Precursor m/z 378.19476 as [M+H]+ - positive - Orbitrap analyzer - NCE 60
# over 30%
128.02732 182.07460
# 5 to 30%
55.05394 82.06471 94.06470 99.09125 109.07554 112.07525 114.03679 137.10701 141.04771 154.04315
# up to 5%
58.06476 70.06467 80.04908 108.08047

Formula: C18H27N5O2S
Smiles: CC(=O)N1CCN(CC#CCOC2CCN(c3nc(C)ns3)CC2)CC1
